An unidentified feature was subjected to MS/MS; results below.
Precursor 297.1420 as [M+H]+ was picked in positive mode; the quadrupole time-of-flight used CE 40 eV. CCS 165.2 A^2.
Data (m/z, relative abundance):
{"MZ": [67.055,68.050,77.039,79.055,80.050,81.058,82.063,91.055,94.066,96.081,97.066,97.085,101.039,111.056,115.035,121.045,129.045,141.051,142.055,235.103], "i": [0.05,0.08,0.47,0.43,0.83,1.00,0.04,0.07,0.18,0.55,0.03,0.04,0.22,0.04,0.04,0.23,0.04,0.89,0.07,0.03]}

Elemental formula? C15H18F2N2O2. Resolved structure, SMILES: C1(O)(C2CC2)CN(C(=O)NCCc2cccc(F)c2F)C1.
